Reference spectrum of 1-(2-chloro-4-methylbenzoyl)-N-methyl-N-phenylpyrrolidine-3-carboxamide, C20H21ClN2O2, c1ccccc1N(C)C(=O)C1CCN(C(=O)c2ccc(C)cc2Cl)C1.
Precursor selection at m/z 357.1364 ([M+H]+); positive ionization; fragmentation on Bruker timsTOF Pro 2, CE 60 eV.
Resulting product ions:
large: 125.016 [C7H6Cl+]	153.011 [C8H6ClO+]
medium: 89.039 [C7H5+]	99.000
CCS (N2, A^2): 185.6
